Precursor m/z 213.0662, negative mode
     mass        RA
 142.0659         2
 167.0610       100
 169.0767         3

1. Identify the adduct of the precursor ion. [M-H]-
2. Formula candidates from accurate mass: C7H11ClN6 (+0.5 ppm), C9H14ClF3 (-0.6 ppm), C7H10F4N2O (+2.6 ppm), C12H10N2O2 (-3.5 ppm)
3. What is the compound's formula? C12H10N2O2
4. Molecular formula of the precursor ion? C12H9N2O2-
5. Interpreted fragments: 167.0610 C11H7N2-
6. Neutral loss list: CH2O2 (formic acid (or H2O + CO)) to 167.0610
7. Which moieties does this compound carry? carboxylic acid; benzene ring; pyridine
8. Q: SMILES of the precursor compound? c1cccc(-c2nccc(C(=O)O)c2N)c1
9. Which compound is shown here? 3-amino-2-phenylpyridine-4-carboxylic acid
10. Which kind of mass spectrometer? Orbitrap ID-X
11. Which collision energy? NCE 60%
